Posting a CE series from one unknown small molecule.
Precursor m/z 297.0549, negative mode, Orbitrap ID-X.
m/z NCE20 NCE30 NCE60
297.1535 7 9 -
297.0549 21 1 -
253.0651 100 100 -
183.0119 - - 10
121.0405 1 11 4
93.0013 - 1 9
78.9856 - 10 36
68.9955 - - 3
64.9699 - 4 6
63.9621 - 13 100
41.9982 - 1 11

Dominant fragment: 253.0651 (C11H13N2O3S-) at low energy, 63.9621 (O2S-) at high energy.
{"adduct": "[M-H]-", "fragments": "253.0651 C11H13N2O3S-; 121.0405 C6H5N2O-; 78.9856 CH3O2S-; 63.9621 O2S-; 41.9982 CNO-", "formula": "C12H14N2O5S", "smiles": "O=C(NC1CCCS(=O)(=O)C1)c1ccc(C(=O)O)nc1"}
